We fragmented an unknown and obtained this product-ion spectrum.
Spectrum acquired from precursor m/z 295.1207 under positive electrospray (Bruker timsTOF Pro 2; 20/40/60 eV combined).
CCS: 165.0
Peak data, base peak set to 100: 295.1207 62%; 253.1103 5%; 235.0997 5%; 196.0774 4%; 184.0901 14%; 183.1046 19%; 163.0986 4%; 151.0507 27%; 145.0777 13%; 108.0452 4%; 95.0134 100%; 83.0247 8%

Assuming [M+H]+, subtracting the adduct gives 295.1207 - 1.0073 = 294.1134 Da for the neutral.
10 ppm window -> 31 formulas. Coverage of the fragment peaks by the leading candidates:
C15H19ClN2O2 -0.3 ppm, 91%
C14H19N2O3P +0.3 ppm, 91%
C13H15FN4O3 +2.1 ppm, 100%
C8H16ClFN8O +5.0 ppm, 98%
Looks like C13H15FN4O3 is the answer: fragments fit, +2.1 ppm, RDBE 8.
My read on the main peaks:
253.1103 C11H14FN4O2+, loss of C2H2O
235.0997 C11H12FN4O+, loss of C2H4O2
196.0774 C10H11FNO2+, loss of C3H5N3O
184.0901 C8H11FN3O+, loss of C5H5NO2
183.1046 C8H12FN4+, loss of C5H4O3
151.0507 C7H7N2O2+, loss of C6H9FN2O
145.0777 C6H10FN2O+, loss of C7H6N2O2
Taken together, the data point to N-{[(2S,4S)-4-fluoro-1-(5-methyl-1,3,4-oxadiazol-2-yl)pyrrolidin-2-yl]methyl}furan-3-carboxamide (C13H15FN4O3; Cc1nnc(N2CC(F)CC2CNC(=O)c2ccoc2)o1).
